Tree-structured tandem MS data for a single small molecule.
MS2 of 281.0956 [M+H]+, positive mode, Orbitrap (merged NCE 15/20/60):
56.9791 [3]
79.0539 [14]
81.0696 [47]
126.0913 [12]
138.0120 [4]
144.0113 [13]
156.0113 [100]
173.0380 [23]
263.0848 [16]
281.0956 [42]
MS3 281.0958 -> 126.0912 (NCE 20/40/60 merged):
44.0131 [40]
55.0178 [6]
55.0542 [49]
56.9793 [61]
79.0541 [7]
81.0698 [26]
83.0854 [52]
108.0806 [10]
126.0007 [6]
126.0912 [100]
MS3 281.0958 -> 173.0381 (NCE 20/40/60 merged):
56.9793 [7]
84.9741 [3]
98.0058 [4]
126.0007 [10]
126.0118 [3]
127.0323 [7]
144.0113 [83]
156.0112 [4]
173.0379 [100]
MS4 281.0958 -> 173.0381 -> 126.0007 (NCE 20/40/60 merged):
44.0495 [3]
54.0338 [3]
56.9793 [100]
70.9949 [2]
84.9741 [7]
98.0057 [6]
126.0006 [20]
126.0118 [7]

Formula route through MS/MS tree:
C13H17N2O3S+ -(C6H5NO2S)-> C7H12NO+
C13H17N2O3S+ -(C7H8O)-> C6H9N2O2S+ -(CH5NO)-> C5H4NOS+
FORMULA	C13H16N2O3S
SMILES	O=C(O)c1csc(CCNC(=O)C2CC=CCC2)n1
